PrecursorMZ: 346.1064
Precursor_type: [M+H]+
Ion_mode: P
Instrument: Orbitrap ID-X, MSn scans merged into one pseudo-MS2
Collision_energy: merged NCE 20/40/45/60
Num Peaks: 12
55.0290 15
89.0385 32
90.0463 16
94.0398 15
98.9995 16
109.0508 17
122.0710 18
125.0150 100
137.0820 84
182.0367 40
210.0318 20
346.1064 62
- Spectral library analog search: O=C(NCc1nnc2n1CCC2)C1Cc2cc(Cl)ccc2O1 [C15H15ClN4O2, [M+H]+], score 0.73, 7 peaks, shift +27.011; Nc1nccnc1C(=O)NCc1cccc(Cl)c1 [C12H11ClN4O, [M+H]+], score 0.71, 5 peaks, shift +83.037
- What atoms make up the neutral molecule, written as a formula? C16H16ClN5O2
- PRECURSOR_FORMULA: C16H17ClN5O2+
- What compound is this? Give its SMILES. CCn1cc(-c2noc(CNC(=O)Cc3ccccc3Cl)n2)cn1
